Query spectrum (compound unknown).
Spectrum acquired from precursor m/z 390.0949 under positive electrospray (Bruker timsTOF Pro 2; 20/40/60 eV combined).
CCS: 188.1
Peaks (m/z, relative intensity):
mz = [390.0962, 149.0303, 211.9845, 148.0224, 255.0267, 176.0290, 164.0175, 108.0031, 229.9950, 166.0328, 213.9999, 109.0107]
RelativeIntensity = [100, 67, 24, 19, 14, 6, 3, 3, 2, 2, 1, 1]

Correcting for [M+H]+, the parent compound comes out at 390.0949 - 1.0073 = 389.0876 Da.
formula_candidates=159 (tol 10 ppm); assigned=C18H19N3O3S2; error=+2.2 ppm; rdbe=11
Product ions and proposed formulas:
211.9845 C8H6NO2S2+, loss of C10H14N2O
149.0303 C8H7NS+, loss of C10H13N2O3S
148.0224 C8H6NS+, loss of C10H14N2O3S
ID: Cc1ccc(NC(=O)CN(C)S(=O)(=O)c2ccc3nc(C)sc3c2)cc1  FORMULA: C18H19N3O3S2
